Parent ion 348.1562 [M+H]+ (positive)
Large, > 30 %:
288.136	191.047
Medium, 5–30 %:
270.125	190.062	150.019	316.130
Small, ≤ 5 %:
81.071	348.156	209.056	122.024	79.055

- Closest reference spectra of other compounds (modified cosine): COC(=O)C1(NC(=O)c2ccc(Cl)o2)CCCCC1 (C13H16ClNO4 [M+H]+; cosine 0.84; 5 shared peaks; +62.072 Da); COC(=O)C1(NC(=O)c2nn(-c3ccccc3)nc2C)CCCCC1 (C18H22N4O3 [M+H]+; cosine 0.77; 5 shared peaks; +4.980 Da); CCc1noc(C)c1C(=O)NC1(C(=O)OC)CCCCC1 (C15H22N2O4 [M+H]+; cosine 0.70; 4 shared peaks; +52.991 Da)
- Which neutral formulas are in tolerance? C23H19F2N (+1.1 ppm), C17H21N3O5 (+2.3 ppm), C16H22N5O2P (-6.3 ppm); 60 CHNOPSFCl formulas within 10 ppm
- Proposed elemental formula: C17H21N3O5
- Major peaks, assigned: 316.130 C16H18N3O4+; 288.136 C15H18N3O3+; 270.125 C15H16N3O2+; 191.047 C9H7N2O3+; 190.062 C9H8N3O2+
- What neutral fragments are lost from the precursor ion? CH4O (methanol) to 316.130
- Deduced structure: COC(=O)C1(NC(=O)c2c(C)oc3ncn(C)c(=O)c23)CCCCC1
- Exam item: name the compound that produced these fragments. methyl 1-{3,6-dimethyl-4-oxo-3H,4H-furo[2,3-d]pyrimidine-5-amido}cyclohexane-1-carboxylate
- Instrument: Bruker timsTOF Pro 2
- Energy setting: stepped 20/40/60 eV
- Collision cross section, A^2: 178.2
